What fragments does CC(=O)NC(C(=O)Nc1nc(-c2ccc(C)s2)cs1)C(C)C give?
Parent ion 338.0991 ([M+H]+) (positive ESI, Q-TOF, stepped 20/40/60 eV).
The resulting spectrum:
- tall (30-100%): 197.021 [C8H9N2S2+]
- medium (5-30%): 111.027 154.999
- short (0-5%): 72.081 [C4H10N+] 114.092 [C6H12NO+] 121.011 122.019 170.010 181.997 [C7H6N2S2+] 320.089 [C15H18N3OS2+]
CCS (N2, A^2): 180.0
